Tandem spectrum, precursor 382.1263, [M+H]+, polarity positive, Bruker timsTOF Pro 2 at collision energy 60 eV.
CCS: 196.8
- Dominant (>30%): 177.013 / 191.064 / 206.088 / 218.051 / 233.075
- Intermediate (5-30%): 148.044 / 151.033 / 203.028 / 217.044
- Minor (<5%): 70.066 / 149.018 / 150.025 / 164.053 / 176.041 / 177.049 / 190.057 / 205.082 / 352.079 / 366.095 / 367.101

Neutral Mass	381.1181
Candidate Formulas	C14H24FN3O4S2 (-0.5 ppm), C17H23N3O3S2 (+2.5 ppm), C14H27ClF3NOS2 (+4.1 ppm), C12H23F3NO7P (+6.8 ppm), C14H24F5NOS2 (-7.7 ppm); 121 CHNOPSFCl formulas within 10 ppm
Formula	C17H23N3O3S2
Fragments	233.075 C12H13N2OS+; 218.051 C11H10N2OS+; 217.044 C11H9N2OS+; 206.088 C11H14N2S+; 203.028 C10H7N2OS+; 191.064 C10H11N2S+; 177.013 C8H5N2OS+; 148.044 C5H10NO2S+
Rdbe	8
Smiles	CC(C)(C)c1nc2ccc(NC(=O)C3CCCN3S(C)(=O)=O)cc2s1
